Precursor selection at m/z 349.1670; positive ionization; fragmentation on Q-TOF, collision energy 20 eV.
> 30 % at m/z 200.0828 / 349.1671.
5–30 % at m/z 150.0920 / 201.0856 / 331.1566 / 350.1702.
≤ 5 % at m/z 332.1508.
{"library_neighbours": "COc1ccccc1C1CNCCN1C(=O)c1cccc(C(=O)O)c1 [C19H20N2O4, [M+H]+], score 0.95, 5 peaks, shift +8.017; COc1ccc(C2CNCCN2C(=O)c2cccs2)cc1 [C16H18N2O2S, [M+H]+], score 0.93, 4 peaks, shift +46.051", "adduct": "[M+H]+", "formula": "C20H20N4O2", "precursor_ion": "C20H21N4O2+", "fragments": "331.1566 C20H19N4O+; 200.0828 C11H10N3O+; 150.0920 C9H12NO+", "neutral_losses": "H2O (water) to 331.1566", "smiles": "COc1ccccc1C1CN(C(=O)c2cnc3ccccc3n2)CCN1"}
